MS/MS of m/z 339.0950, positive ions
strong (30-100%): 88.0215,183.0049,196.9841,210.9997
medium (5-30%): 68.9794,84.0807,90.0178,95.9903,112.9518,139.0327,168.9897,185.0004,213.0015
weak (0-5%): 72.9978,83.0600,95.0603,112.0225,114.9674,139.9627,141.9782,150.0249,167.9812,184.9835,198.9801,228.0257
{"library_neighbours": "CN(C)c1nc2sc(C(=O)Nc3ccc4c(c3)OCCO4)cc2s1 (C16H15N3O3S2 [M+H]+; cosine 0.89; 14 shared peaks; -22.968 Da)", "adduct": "[M+H]+", "formula": "C14H18N4O2S2", "smiles": "s1c(N(C)C)nc2sc(C(=O)NC3CCCCNC3=O)cc12", "instrument": "Bruker timsTOF Pro 2", "collision_energy": "60 eV", "ccs": "186.8"}
